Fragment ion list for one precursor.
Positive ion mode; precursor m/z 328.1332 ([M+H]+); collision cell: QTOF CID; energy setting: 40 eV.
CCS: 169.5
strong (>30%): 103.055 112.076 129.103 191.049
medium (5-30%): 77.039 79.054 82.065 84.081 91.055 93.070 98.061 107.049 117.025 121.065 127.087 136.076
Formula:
C14H21N3O4S
Resolved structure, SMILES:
C1C(NS(=O)(=O)N2CCCC2c2ccco2)CCC(=O)N1C
Assigned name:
2-(furan-2-yl)-N-(1-methyl-6-oxopiperidin-3-yl)pyrrolidine-1-sulfonamide
